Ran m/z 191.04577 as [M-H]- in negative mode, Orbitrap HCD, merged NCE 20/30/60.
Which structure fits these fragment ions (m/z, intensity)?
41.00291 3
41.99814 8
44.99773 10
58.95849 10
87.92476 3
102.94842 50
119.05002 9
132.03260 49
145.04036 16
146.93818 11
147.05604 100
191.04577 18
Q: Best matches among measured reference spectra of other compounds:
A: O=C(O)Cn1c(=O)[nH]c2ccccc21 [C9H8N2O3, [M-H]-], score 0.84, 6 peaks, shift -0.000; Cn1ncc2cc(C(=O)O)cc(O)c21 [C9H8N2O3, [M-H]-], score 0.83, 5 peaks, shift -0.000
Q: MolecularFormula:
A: C9H8N2O3
Q: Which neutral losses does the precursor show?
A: CO2 (carbon dioxide) to 147.05604; CH2O2 (formic acid (or H2O + CO)) to 145.04036
Q: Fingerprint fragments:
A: 41.99814 = cyanate
Q: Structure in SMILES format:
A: O=C(O)Cn1[nH]c2ccccc2c1=O
